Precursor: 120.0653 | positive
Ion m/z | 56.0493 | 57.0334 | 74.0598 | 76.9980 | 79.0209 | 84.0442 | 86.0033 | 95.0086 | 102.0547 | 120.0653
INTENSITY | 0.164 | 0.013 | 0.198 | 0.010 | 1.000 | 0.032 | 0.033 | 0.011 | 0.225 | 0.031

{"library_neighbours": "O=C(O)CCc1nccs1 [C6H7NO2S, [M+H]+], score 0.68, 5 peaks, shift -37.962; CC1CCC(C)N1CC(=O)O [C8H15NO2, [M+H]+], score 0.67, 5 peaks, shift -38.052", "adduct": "[M+H]+", "formula": "C4H9NO3", "fragments": "102.0547 C4H8NO2+; 74.0598 C3H8NO+; 56.0493 C3H6N+", "groups": "carboxylic acid, alcohol, primary amine", "smiles": "CC(O)C(N)C(=O)O", "instrument": "Orbitrap ID-X", "collision_energy": "15% (normalized)"}
